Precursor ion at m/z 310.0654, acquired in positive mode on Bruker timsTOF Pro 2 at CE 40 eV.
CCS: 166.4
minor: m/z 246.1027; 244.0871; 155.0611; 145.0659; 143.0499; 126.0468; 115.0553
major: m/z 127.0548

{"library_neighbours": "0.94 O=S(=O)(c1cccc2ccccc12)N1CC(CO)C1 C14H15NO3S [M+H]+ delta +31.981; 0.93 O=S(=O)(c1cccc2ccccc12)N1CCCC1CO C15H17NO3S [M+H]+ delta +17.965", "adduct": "[M+H]+", "formula": "C16H11N3O2S", "groups": "nitrile; sulfonamide; benzene ring; pyridine", "smiles": "N#Cc1cccnc1NS(=O)(=O)c1cccc2ccccc12", "name": "N-(3-cyanopyridin-2-yl)naphthalene-1-sulfonamide"}
